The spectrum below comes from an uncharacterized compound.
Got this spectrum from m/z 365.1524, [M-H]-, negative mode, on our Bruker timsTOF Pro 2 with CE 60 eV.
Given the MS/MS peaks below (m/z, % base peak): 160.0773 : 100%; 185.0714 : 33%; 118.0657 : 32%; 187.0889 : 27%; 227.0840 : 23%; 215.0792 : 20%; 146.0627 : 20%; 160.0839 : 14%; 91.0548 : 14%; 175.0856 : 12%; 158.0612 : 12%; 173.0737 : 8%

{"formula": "C21H22N2O4", "smiles": "CC(=O)N1CCc2cc(C(=O)N(CCc3ccccc3)CC(=O)O)ccc21"}
